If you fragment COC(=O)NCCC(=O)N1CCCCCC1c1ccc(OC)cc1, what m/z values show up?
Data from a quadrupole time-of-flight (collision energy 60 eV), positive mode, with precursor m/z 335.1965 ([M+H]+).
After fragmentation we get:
77.0393,0.083 88.0396,0.310 91.0546,0.185 98.0238,0.065 98.0968,0.052 121.0653,1.000 147.0807,0.093
